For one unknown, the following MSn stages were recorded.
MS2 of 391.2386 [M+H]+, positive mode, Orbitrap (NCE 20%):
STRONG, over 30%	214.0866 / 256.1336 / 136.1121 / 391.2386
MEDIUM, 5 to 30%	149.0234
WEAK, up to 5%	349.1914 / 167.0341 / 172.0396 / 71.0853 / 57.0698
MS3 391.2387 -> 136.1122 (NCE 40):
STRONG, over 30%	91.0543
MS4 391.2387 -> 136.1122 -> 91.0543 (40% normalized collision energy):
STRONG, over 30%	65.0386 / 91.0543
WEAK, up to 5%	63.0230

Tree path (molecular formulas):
C25H31N2O2+ -(C16H17NO2)-> C9H14N+ -(C2H7N)-> C7H7+
Formula	C25H30N2O2
Class	Hydroxycinnamic acids and derivatives
Smiles	c1(CCCNC(=O)C(C#N)=Cc2cc(C(C)C)c(O)c(C(C)C)c2)ccccc1
